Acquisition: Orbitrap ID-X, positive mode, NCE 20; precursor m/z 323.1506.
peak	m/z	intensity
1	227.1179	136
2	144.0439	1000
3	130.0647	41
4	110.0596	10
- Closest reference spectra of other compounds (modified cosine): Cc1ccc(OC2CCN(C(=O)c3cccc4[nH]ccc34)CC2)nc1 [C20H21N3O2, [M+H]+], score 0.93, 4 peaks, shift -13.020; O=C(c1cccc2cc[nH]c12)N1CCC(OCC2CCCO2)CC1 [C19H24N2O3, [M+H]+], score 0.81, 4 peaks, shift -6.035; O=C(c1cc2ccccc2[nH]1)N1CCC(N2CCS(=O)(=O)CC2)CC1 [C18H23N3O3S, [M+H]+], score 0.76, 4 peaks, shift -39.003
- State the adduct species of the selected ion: [M+H]+
- Formulas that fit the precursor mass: C11H18N10S (-1.0 ppm), C18H18N4O2 (+1.1 ppm), C16H23N2O3P (-4.1 ppm); 19 CHNOPSFCl formulas within 5 ppm
- Which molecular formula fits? C18H18N4O2
- 2D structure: O=C(c1ccc2[nH]ccc2c1)N1CCC(Oc2cccnn2)CC1
